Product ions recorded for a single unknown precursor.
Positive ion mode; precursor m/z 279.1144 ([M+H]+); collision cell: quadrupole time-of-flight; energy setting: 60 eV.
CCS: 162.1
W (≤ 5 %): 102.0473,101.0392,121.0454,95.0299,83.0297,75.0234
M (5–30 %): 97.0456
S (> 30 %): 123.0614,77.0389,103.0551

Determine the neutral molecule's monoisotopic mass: 278.1067
Formula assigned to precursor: C14H16FN2O3+
Main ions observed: 123.0614 C8H8F+, 97.0456 C6H6F+, 77.0389 C6H5+
The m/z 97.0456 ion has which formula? C6H6F+
Neutral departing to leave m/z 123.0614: C6H8N2O3
Substructure-indicative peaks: 77.0389 = phenyl
Deduce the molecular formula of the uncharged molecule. C14H15FN2O3
Rings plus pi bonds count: 8
Which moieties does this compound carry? carboxylic acid, tertiary amine, benzene ring, aryl fluoride
Any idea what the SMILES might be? c1(C)ccc(F)c(CN(C)Cc2nc(C(=O)O)co2)c1
